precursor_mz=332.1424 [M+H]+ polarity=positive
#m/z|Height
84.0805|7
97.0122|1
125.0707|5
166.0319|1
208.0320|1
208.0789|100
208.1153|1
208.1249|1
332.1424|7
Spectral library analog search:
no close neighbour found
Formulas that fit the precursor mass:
C17H21N3O2S (-1.0 ppm), C15H15F2N7 (-1.7 ppm), C10H24ClFN5O2P (+3.3 ppm), C9H20ClF2N7O2 (+4.9 ppm); 26 CHNOPSFCl formulas within 5 ppm
Anyone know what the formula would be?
C17H21N3O2S
Which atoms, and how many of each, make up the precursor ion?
C17H22N3O2S+
What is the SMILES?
Cc1cc(C)nc(OC2CCCN(C(=O)Cc3ccsc3)C2)n1
MS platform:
Orbitrap ID-X
CE:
15% (normalized)
